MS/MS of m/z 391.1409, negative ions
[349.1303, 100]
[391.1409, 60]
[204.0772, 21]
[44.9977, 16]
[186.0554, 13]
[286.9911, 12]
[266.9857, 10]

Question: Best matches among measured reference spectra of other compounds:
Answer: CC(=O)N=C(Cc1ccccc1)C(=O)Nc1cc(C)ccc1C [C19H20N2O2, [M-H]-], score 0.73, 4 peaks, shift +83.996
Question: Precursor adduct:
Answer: [M-H]-
Question: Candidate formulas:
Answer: C21H20N4O4 (-0.7 ppm), C13H24N6O6S (+1.0 ppm), C14H26ClN6O3P (-2.7 ppm), C14H22F6N4S (+3.2 ppm), C11H29N4O7PS (-3.3 ppm); 69 CHNOPSFCl formulas within 5 ppm
Question: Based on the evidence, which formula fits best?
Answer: C21H20N4O4
Question: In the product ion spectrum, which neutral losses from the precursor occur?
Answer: C2H2O (ketene) to 349.1303
Question: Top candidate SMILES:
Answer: COc1ccccc1NC(=O)Cc1noc(C2Cc3ccccc3N2C(C)=O)n1
Question: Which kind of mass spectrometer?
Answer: Orbitrap ID-X
Question: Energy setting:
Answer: NCE 20
